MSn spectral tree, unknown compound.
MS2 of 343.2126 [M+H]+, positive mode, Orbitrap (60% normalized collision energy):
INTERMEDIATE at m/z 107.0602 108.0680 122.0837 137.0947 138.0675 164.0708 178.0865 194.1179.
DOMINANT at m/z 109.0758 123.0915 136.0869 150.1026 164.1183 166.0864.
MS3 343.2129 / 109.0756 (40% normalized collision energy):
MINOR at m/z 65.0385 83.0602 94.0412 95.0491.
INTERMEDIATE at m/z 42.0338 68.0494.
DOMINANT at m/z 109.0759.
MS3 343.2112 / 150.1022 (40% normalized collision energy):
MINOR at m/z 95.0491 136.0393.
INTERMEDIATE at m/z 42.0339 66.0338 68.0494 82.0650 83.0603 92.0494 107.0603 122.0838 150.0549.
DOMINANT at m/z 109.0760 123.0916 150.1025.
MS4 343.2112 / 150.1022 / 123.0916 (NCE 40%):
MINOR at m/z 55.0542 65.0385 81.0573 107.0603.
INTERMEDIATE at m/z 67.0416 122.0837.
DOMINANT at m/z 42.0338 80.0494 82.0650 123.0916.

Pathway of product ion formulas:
C19H27N4O2+, minus C13H18N2O2 gives C6H9N2+
C19H27N4O2+, minus C11H15NO2 gives C8H12N3+, minus CHN gives C7H11N2+
Identify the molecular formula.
C19H26N4O2
Annotation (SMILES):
COc1cc(OC)cc(N2CCCN(c3cc(C)nc(C)n3)CC2)c1
